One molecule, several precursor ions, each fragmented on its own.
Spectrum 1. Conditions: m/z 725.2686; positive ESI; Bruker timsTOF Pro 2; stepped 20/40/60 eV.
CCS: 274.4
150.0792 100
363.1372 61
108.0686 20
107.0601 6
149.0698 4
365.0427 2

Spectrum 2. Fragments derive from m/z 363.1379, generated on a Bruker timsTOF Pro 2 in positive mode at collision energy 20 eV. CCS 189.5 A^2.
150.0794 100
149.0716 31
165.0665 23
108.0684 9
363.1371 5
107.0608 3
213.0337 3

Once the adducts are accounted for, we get 362.1307 from 725.2686 as [2M+H]+; 362.1306 from 363.1379 as [M+H]+.
Formula:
C18H22N2O4S
Interpreted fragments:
from the [M+H]+ precursor, 150.0794 C8H10N2O+, 149.0716 C8H9N2O+, 108.0684 C6H8N2+, 107.0608 C6H7N2+
Elucidated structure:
COc1ccc(C(C)C)cc1S(=O)(=O)Nc1ccc(NC(C)=O)cc1
